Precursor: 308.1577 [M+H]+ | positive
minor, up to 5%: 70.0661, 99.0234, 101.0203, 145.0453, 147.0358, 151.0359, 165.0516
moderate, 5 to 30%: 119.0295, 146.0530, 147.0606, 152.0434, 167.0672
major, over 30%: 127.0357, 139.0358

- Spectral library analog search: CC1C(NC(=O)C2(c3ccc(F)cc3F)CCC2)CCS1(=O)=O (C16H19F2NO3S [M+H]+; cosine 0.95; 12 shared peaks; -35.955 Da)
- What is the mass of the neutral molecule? 307.1496
- Proposed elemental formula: C16H19F2N3O
- What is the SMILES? n1c(CC)noc1CN1CCC(c2ccc(F)c(F)c2)CC1
- Instrument: Bruker timsTOF Pro 2
- CE: 60 eV
- Collision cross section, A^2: 178.2
